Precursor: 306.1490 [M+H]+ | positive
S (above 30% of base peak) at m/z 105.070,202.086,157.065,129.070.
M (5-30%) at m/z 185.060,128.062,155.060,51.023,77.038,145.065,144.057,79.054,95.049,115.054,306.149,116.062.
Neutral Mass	305.1416
Formula	C20H19NO2
Diagnostic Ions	77.038 = phenyl
Smiles	CC(NC(=O)COc1cccc2ccccc12)c1ccccc1
Instrument	Orbitrap ID-X, MSn scans merged into one pseudo-MS2
Collision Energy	merged NCE 15/20/40/60
